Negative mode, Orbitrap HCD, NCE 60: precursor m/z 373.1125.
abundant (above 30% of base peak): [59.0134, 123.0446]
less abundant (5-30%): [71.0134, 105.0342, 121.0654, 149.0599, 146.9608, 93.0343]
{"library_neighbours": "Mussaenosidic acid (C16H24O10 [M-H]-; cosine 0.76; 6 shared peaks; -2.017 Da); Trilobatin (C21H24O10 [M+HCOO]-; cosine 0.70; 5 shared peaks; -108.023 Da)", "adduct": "[M-H]-", "formula": "C16H22O10", "fragments": "149.0599 C9H9O2-; 123.0446 C7H7O2-; 121.0654 C8H9O-; 105.0342 C7H5O-; 93.0343 C6H5O-; 71.0134 C3H3O2-; 59.0134 C2H3O2-", "diagnostic_ions": "59.0134 = acetate or sugar cross-ring ion", "np_class": "Terpenoids; Monoterpenoids; Iridoids monoterpenoids", "groups": "carboxylic acid; alcohol; glycoside", "smiles": "OC1C(CO)OC(OC2OC=C(C(=O)O)C3CC=C(CO)C23)C(O)C1O", "name": "Geniposidic acid", "reported_from": "Eucommia ulmoides, Gardenia jasminoides, Galium mollugo, Cistanche tubulosa and 45 more"}
